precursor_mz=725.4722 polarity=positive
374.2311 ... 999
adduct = [2M+Na]+
formula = C20H33NO4
fragments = 374.2311 C20H33NNaO4+
instrument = Bruker timsTOF Pro 2
collision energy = 60 eV
ccs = 274.2
